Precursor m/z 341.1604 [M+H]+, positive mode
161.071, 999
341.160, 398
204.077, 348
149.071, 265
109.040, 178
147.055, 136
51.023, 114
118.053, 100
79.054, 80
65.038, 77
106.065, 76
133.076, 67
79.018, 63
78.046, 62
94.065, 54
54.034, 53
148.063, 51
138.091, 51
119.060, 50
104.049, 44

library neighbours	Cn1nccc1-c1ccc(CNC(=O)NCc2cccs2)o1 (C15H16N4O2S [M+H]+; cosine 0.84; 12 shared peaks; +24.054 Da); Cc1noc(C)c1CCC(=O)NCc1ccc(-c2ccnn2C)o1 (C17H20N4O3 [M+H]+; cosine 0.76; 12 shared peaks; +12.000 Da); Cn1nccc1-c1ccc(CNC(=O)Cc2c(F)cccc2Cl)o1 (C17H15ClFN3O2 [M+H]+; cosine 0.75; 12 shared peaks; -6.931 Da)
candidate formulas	C18H20N4O3 (-1.2 ppm), C13H29ClN4S2 (+2.7 ppm), C11H26ClN6O2P (-3.6 ppm), C18H23ClF2N2 (+3.9 ppm); 26 CHNOPSFCl formulas within 5 ppm
formula	C18H20N4O3
fragments	204.077 C10H10N3O2+; 161.071 C9H9N2O+; 149.071 C8H9N2O+; 147.055 C8H7N2O+; 118.053 C7H6N2+; 109.040 C5H5N2O+; 79.054 C6H7+; 51.023 C4H3+
smiles	CCOc1ccccc1NC(=O)NCc1ccc(-c2ccnn2C)o1
instrument	Orbitrap ID-X, MSn scans merged into one pseudo-MS2
collision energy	stepped or merged NCE 20/30/40/60
